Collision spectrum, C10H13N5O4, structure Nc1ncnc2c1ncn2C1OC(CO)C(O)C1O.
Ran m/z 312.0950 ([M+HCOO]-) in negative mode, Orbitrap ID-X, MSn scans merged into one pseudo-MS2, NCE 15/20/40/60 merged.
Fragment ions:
abundant, > 30 %: m/z 266.088 134.047
less abundant, 5–30 %: m/z 107.036 92.025 44.998
low abundance, ≤ 5 %: m/z 176.057 65.014
